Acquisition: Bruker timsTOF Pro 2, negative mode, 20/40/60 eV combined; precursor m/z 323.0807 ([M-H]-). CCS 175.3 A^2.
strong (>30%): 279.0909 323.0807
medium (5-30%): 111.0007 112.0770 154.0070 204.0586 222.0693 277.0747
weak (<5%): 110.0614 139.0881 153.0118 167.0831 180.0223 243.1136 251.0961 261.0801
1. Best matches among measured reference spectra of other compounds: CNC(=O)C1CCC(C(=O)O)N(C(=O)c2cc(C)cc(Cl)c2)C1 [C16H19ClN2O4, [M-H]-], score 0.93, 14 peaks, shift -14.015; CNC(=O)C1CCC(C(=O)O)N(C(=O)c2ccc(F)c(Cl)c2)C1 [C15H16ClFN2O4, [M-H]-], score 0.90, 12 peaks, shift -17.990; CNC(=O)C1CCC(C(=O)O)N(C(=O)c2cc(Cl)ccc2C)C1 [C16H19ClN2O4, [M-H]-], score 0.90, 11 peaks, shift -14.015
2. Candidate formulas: C10H14F2N4O6 (-0.5 ppm), C15H23Cl2FS (-0.6 ppm), C15H17ClN2O4 (+0.9 ppm), C8H17ClN8O2S (-1.2 ppm), C16H18ClFN2S (+5.1 ppm); 73 CHNOPSFCl formulas within 10 ppm
3. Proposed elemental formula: C15H17ClN2O4
4. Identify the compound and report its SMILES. Clc1ccc(C(=O)N2CC(C(=O)NC)CCC2C(=O)O)cc1
5. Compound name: (2S,5S)-1-(4-chlorobenzoyl)-5-(methylcarbamoyl)piperidine-2-carboxylic acid
